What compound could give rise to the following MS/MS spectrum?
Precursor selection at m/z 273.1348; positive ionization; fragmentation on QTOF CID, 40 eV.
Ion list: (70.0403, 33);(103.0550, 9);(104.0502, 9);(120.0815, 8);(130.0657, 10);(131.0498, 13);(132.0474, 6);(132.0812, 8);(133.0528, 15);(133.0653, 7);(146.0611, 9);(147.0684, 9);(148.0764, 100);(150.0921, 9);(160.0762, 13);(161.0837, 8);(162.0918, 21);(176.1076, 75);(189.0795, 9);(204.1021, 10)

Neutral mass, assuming [M+H]+: 273.1348 - 1.0073 = 272.1275 Da.
Accurate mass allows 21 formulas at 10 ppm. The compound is C14H16N4O2 (+0.7 ppm, 9 rings plus double bonds).
Major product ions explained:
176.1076 C11H14NO+, loss of C3H3N3O
162.0918 C10H12NO+, loss of C4H5N3O
160.0762 C10H10NO+, loss of C4H7N3O
148.0764 C9H10NO+, loss of C5H7N3O
133.0528 C6H5N4+, loss of C8H12O2
131.0498 C9H7O+, loss of C5H10N4O
70.0403 C2H4N3+, loss of C12H13NO2
The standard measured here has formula C14H16N4O2 and structure CC(C(=O)N1CCCc2cccc(O)c21)n1cncn1.
